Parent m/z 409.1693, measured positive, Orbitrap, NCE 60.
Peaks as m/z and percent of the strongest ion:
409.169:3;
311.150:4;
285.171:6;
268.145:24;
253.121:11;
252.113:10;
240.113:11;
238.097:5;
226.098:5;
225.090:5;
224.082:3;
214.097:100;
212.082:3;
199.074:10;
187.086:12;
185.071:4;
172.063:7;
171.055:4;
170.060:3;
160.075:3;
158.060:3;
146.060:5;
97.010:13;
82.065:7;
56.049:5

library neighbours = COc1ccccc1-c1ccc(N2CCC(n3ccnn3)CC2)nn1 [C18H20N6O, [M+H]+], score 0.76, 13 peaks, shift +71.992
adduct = [M+H]+
candidate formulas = C22H24N4O2S (+0.1 ppm), C14H20N10O5 (+0.5 ppm), C19H25FN4O3S (-2.7 ppm); 74 CHNOPSFCl formulas within 5 ppm
formula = C22H24N4O2S
fragments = 268.145 C16H18N3O+; 252.113 C15H14N3O+; 240.113 C14H14N3O+; 214.097 C12H12N3O+; 199.074 C11H9N3O+; 187.086 C11H11N2O+; 97.010 C5H5S+; 82.065 C5H8N+
rdbe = 13
groups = amide, methoxy, benzene ring, piperidine, thiophene
smiles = C(C(=O)NC1CCN(c2ccc(-c3ccccc3OC)nn2)CC1)c1ccsc1
